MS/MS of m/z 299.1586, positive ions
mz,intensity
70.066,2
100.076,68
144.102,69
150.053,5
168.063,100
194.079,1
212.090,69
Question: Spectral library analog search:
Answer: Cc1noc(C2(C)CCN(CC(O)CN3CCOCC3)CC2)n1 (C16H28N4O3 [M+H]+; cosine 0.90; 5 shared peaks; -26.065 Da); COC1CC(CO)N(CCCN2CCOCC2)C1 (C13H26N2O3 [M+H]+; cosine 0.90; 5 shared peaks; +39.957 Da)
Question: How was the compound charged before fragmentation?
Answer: [M+H]+
Question: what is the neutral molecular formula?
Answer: C12H21F3N2O3
Question: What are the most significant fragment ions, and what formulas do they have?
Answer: 212.090 C8H13F3NO2+, 168.063 C6H9F3NO+, 144.102 C7H14NO2+
Question: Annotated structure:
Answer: OC(CN1CCOCC1)CN1CCC(O)(C(F)(F)F)C1
Question: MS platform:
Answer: Bruker timsTOF Pro 2
Question: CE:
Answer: 40 eV
Question: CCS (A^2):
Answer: 159.5
